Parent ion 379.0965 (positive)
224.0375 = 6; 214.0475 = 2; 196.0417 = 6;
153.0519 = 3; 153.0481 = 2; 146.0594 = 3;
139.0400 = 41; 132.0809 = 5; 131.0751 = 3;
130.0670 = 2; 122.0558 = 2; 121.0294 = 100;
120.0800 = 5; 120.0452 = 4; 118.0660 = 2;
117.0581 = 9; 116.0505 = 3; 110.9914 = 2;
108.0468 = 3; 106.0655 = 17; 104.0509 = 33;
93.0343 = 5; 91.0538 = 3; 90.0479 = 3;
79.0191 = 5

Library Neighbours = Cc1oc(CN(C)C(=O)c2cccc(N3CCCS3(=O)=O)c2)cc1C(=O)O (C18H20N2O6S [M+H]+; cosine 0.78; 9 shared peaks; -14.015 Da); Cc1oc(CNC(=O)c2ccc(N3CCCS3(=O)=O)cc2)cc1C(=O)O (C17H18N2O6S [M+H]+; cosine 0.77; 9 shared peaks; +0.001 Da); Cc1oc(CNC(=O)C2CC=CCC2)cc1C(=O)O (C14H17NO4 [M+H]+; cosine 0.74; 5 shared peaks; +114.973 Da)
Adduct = [M+H]+
Formula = C17H18N2O6S
Fragments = 224.0375 C10H10NO3S+; 196.0417 C9H10NO2S+; 139.0400 C7H7O3+; 121.0294 C7H5O2+; 117.0581 C8H7N+; 106.0655 C7H8N+; 104.0509 C7H6N+; 79.0191 C5H3O+
Groups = carboxylic acid, amide, aniline nitrogen, sulfonamide, benzene ring, furan
Smiles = Cc1oc(CNC(=O)c2cccc(N3CCCS3(=O)=O)c2)cc1C(=O)O
Instrument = Bruker timsTOF Pro 2
Collision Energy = 60 eV
Ccs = 189.4
